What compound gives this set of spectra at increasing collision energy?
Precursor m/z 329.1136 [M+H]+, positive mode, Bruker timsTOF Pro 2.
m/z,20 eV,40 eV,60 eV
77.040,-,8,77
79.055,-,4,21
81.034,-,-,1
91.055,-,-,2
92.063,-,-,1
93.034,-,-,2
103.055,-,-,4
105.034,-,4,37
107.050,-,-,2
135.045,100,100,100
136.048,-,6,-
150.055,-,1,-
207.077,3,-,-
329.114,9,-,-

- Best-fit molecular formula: C17H16N2O5
- Connectivity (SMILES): Cc1c(CC(=O)NCc2cccc3c2OCO3)cccc1[N+](=O)[O-]
- Name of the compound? N-[(1,3-dioxaindan-4-yl)methyl]-2-(2-methyl-3-nitrophenyl)acetamide
